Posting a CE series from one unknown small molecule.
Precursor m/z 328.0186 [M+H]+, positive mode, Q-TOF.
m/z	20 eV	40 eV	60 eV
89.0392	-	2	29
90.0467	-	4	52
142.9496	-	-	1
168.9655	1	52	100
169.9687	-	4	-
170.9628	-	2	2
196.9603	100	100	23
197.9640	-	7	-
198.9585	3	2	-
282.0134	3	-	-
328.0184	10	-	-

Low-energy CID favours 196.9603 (C8H6BrO+), whereas high-energy CID favours 168.9655 (C7H6Br+).
{"fragments": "196.9603 C8H6BrO+, 168.9655 C7H6Br+, 90.0467 C7H6+, 89.0392 C7H5+", "formula": "C13H14BrNO4", "smiles": "Cc1cc(Br)ccc1C(=O)N1CCOC(C(=O)O)C1"}
